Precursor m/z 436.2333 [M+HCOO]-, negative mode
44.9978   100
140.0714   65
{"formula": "C22H33NO5", "precursor_ion": "C23H34NO7-", "fragments": "140.0714 C7H10NO2-; 44.9978 CHO2-", "np_class": "Terpenoids > Sesquiterpenoids > Drimane sesquiterpenoids", "smiles": "CC(=O)NC(C(=O)OC1CCC(C)(C)C2CC=C3C(=O)OCC3C12C)C(C)C", "name": "Berkedrimane A", "instrument": "Orbitrap ID-X", "collision_energy": "NCE 20"}
